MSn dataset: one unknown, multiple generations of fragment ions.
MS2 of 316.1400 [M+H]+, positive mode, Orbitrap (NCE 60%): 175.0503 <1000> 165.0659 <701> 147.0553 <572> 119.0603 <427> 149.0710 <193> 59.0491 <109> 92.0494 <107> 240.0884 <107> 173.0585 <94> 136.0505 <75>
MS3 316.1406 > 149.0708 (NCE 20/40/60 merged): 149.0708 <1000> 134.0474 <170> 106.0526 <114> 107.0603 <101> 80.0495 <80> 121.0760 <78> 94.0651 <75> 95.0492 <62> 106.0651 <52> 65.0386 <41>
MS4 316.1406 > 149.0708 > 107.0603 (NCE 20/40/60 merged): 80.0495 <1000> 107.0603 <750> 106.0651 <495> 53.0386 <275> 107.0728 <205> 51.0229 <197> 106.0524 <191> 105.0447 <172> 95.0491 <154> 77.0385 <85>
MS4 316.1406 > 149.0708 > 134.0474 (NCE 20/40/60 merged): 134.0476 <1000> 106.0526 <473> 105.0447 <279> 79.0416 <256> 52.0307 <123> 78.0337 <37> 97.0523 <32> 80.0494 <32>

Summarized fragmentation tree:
C15H18N5O3+ -(C7H9N3O2)-> C8H9N2O+ -(C2H2O)-> C6H7N2+
C15H18N5O3+ -(C7H9N3O2)-> C8H9N2O+ -(CH3)-> C7H6N2O+
- What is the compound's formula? C15H17N5O3
- What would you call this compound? N-[1-(2-methoxyethyl)-1H-pyrazol-3-yl]-1-methyl-2-oxo-2,3-dihydro-1H-1,3-benzodiazole-5-carboxamide
- Which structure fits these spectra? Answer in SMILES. COCCn1ccc(NC(=O)c2ccc3c(c2)[nH]c(=O)n3C)n1
